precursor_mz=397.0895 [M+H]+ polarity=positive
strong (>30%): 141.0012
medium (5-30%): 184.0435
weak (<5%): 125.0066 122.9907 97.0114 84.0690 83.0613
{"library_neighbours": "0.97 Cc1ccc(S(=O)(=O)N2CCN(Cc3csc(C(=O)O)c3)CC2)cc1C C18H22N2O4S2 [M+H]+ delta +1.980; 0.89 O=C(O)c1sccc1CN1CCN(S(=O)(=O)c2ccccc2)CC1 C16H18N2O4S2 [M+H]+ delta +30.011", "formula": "C17H20N2O5S2", "fragments": "184.0435 C8H10NO2S+; 141.0012 C6H5O2S+; 97.0114 C5H5S+", "rdbe": "9", "smiles": "O=S(=O)(c1ccc(OC)cc1)N1CCN(Cc2csc(C(=O)O)c2)CC1", "instrument": "Bruker timsTOF Pro 2", "collision_energy": "40 eV", "ccs": "192.7"}
